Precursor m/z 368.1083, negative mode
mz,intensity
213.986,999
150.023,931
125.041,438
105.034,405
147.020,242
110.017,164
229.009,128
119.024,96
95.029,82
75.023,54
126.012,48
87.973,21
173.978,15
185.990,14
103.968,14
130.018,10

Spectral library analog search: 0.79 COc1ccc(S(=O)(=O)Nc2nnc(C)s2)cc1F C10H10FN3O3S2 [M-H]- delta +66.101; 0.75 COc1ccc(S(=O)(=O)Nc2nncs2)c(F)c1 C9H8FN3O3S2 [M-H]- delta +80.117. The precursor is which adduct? [M-H]-. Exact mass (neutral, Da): 369.1159. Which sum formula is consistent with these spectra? C16H20FN3O4S. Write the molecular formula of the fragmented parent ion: C16H19FN3O4S-. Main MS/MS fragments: 125.041 C7H6FO-, 119.024 C6H3N2O-, 105.034 C7H5O-, 95.029 C6H4F-, 75.023 C6H3-. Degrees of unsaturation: 8. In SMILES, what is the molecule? COc1ccc(S(=O)(=O)Nc2nnc(CC3CCCCC3)o2)c(F)c1. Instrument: Bruker timsTOF Pro 2. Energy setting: 60 eV. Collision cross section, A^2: 187.3.
